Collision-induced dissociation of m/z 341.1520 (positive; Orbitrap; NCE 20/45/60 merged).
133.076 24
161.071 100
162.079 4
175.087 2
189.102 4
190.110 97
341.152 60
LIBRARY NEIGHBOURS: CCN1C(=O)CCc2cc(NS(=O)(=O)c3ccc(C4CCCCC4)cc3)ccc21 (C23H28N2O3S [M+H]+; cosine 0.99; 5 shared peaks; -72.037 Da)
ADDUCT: [M+H]+
FORMULA: C16H24N2O4S
PRECURSOR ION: C16H25N2O4S+
SMILES: C(CS(=O)(=O)Nc1ccc2c(c1)CCC(=O)N2CC)OC(C)C
